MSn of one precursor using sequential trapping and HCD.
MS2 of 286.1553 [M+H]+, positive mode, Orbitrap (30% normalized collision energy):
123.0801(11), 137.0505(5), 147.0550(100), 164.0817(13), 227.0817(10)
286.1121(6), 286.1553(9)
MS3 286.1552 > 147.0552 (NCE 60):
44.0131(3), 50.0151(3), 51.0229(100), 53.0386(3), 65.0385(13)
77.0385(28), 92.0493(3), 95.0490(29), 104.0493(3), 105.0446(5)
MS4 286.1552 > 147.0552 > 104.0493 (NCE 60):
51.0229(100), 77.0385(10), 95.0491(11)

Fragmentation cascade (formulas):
C16H20N3O2+ -(C8H13NO)-> C8H7N2O+ -(CHNO)-> C7H6N+
Empirical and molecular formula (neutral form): C16H19N3O2
Can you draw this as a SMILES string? Nc1noc2cc(CNC(=O)C3CC34CCCC4)ccc12
